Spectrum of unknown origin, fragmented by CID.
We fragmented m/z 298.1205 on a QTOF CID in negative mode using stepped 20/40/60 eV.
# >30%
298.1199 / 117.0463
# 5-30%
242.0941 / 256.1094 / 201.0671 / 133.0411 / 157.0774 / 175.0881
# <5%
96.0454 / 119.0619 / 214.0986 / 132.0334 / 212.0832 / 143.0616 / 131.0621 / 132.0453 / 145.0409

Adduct [M-H]- -> M = 298.1205 + 1.0073 = 299.1278 Da
Accurate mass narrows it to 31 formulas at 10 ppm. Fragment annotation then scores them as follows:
C16H17N3O3 +2.6 ppm, 100%
C11H18ClN7O +5.5 ppm, 96%
C10H18N7O2P +6.1 ppm, 100%
C9H14FN9O2 +7.8 ppm, 100%
Fragment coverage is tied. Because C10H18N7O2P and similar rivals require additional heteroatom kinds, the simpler C16H17N3O3 is chosen (+2.6 ppm; RDBE 10).
MS2 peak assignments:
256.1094 C14H14N3O2-, loss of C2H2O
242.0941 C13H12N3O2-, loss of C3H4O
201.0671 C11H9N2O2-, loss of C5H7NO
175.0881 C10H11N2O-, loss of C6H5NO2
157.0774 C10H9N2-, loss of C6H7NO3
133.0411 C7H5N2O-, loss of C9H11NO2
117.0463 C7H5N2-, loss of C9H11NO3
Here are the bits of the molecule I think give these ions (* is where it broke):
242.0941 *CN(C(=O)c1c(C)noc1C)c1ccccc1N*
201.0671 *C(=O)N1CC(C)C(=O)Nc2ccccc21
175.0881 *N1CC(C)C(=O)Nc2ccccc21
What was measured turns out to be Cc1noc(C)c1C(=O)N1CC(C)C(=O)Nc2ccccc21, i.e. C16H17N3O3.
